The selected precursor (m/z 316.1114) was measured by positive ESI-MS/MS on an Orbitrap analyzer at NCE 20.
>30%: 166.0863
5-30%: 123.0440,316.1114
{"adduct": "[M+H]+", "formula": "C16H17N3O2S", "smiles": "Cc1cc(C(=O)NCCn2ccc(-c3cccs3)n2)c(C)o1"}
